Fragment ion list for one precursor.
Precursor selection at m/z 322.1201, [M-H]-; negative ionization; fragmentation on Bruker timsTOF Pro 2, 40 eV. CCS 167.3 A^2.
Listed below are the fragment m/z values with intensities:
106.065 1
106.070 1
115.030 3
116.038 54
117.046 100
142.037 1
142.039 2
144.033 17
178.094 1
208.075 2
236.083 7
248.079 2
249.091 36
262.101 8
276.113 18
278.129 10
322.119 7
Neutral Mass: 323.1270
Precursor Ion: C18H16N3O3-
Fragments: 278.129 C17H16N3O-; 276.113 C17H14N3O-; 236.083 C14H10N3O-; 144.033 C8H4N2O-; 117.046 C7H5N2-; 116.038 C7H4N2-; 115.030 C7H3N2-
Neutral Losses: CO2 (carbon dioxide) to 278.129, CH2O2 (formic acid (or H2O + CO)) to 276.113
Formula: C18H17N3O3
Rdbe: 12
Groups: carboxylic acid, amide, benzene ring, pyrazole
Smiles: CC(Cc1ccc(NC(=O)c2ccc3[nH]ncc3c2)cc1)C(=O)O
Name: 3-[4-(1H-indazole-5-amido)phenyl]-2-methylpropanoic acid
